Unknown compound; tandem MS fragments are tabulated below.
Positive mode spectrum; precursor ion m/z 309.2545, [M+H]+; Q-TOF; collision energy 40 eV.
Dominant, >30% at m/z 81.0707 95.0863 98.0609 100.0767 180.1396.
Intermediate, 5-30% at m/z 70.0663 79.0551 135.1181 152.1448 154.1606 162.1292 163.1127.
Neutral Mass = 308.2464
Precursor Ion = C18H33N2O2+
Diagnostic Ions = 70.0663 = pyrrolinium (proline/pyrrolidine immonium)
Formula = C18H32N2O2
Rdbe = 4
Groups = urea; pyrrolidine
Smiles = O=C(NCCC1CCCOC1)N1CCCC1CC1CCCC1
